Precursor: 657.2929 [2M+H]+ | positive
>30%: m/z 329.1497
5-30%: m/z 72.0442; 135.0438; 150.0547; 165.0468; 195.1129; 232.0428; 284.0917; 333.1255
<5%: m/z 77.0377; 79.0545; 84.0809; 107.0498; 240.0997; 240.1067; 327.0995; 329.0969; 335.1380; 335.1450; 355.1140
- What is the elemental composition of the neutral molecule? C18H20N2O4
- What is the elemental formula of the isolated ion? C36H41N4O8+
- Assign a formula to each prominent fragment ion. 329.1497 C18H21N2O4+; 195.1129 C10H15N2O2+; 135.0438 C8H7O2+
- Which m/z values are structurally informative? 135.0438 = methylenedioxybenzyl or methoxybenzoyl
- Proposed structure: c1ccoc1C1CC1C(=O)Nc1ccc(C(=O)N(C)C)cc1OC
- Instrument: Bruker timsTOF Pro 2
- Which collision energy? 20/40/60 eV combined
- Collision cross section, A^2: 248.7
